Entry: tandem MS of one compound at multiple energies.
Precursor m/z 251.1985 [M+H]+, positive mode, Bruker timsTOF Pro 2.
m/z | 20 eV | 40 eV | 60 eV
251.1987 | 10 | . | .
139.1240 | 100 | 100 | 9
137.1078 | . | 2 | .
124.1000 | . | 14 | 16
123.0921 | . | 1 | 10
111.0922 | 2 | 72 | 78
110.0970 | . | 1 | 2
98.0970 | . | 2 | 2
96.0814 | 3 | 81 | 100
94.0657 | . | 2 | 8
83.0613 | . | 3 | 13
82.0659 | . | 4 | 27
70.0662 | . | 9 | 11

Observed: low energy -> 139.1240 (C8H15N2+) base peak; high energy -> 96.0814 (C6H10N+) base peak.
FRAGMENTS	139.1240 C8H15N2+, 124.1000 C7H12N2+, 111.0922 C6H11N2+, 96.0814 C6H10N+, 83.0613 C4H7N2+, 82.0659 C5H8N+, 70.0662 C4H8N+
FORMULA	C12H22N6
SMILES	CCCn1nnnc1CN1CCN2CCCC2C1
NAME	5-({octahydropyrrolo[1,2-a]pyrazin-2-yl}methyl)-1-propyl-1H-1,2,3,4-tetrazole
